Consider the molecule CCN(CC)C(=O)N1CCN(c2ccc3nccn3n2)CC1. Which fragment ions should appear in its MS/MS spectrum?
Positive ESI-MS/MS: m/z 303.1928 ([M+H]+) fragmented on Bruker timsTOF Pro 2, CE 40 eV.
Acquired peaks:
large (above 30% of base peak): m/z 72.045 [C3H6NO+], 100.076 [C5H10NO+], 120.056 [C6H6N3+], 161.083 [C8H9N4+], 169.135 [C9H17N2O+], 230.104 [C11H12N5O+], 303.193 [C15H23N6O+]
medium (5-30%): m/z 134.072 [C7H8N3+], 147.067 [C7H7N4+], 161.047, 202.109 [C10H12N5+], 204.125 [C10H14N5+]
CCS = 171.9
